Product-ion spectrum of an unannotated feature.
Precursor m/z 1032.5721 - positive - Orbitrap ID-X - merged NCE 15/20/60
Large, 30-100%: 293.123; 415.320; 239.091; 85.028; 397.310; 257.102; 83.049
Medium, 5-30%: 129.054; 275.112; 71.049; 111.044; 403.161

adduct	[M+NH4]+
formula	C51H82O20
smiles	CC1CCC2(OC1)OC1CC3C4CC=C5CC(OC6OC(CO)C(OC7OC(C)C(OC8OC(C)C(O)C(O)C8O)C(O)C7O)C(O)C6OC6OC(C)C(O)C(O)C6O)CCC5(C)C4CCC3(C)C1C2C
name	Formosanin C
